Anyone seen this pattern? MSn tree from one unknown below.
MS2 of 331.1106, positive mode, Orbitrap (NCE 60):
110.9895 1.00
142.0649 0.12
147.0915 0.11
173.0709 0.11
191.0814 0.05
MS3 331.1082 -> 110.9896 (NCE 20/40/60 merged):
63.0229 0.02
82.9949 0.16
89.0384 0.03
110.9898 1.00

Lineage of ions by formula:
C17H19N2O3S+ -(C12H16N2O2)-> C5H3OS+
adduct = [M+H]+
formula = C17H18N2O3S
smiles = CCOC(=O)Nc1ccc2c(c1)CCCN2C(=O)c1cccs1
